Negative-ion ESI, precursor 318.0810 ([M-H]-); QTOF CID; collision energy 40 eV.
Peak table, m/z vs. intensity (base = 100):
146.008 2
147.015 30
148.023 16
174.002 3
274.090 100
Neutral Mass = 319.0878
Candidate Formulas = C16H17NO4S (+1.4 ppm), C13H15F2NO6 (+4.8 ppm), C14H16F3NO2S (+9.1 ppm); 57 CHNOPSFCl formulas within 10 ppm
Formula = C16H17NO4S
Fragments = 274.090 C15H16NO2S-; 148.023 C8H6NS-; 147.015 C8H5NS-
Rdbe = 9
Smiles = O=C(COC1CCCC1)Nc1ccc2sc(C(=O)O)cc2c1
